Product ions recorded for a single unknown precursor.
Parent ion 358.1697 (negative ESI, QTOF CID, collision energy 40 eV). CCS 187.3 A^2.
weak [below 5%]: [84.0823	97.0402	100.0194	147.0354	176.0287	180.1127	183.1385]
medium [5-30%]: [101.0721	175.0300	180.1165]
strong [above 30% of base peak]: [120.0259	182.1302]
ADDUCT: [M-H]-
NEUTRAL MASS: 359.1758
FORMULA: C18H22FN5O2
GROUPS: nitrile; urea; benzene ring; piperidine; aryl fluoride
SMILES: CC(C)N1C(=O)NC2CN(C(=O)NCc3ccc(C#N)c(F)c3)CCC21
